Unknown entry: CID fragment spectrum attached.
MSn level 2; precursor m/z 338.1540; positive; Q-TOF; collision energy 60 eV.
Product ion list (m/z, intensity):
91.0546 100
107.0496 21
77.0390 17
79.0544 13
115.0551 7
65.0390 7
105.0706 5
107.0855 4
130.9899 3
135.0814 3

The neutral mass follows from [M+H]+ as 338.1540 - 1.0073 = 337.1467 Da.
Accurate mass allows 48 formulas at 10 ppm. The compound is C16H23N3O3S (+2.1 ppm, 7 rings plus double bonds).
Subformula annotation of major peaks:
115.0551 C9H7+, loss of C7H17N3O3S
107.0496 C7H7O+, loss of C9H17N3O2S
91.0546 C7H7+, loss of C9H17N3O3S; benzyl/tropylium
79.0544 C6H7+, loss of C10H17N3O3S
77.0390 C6H5+, loss of C10H19N3O3S; phenyl
Portions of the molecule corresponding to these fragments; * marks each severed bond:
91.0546 *Cc1ccccc1*
79.0544 *c1ccccc1*
77.0390 *c1ccccc1*
The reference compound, O=S(=O)(c1cnn(C(C)C)c1)N(C)Cc1ccccc1OCC, has the formula C16H23N3O3S.
